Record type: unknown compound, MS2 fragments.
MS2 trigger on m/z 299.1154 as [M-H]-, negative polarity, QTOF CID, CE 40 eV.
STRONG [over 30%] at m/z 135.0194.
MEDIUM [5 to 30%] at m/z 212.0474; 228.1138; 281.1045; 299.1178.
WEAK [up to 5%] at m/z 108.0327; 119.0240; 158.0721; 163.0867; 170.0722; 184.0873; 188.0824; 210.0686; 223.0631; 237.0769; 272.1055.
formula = C15H16N4O3
name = N-(3-hydroxypyridin-2-yl)-6-(morpholin-4-yl)pyridine-3-carboxamide
smiles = O=C(Nc1ncccc1O)c1ccc(N2CCOCC2)nc1
